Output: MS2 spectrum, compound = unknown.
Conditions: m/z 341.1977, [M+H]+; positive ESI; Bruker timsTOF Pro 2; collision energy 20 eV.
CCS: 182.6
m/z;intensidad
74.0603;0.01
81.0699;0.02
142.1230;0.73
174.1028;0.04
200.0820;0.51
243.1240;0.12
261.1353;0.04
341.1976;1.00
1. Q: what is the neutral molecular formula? C19H24N4O2
2. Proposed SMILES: C1CN(C(=O)Nc2nn(C)cc2-c2ccccc2)C(C2CCC2)CO1
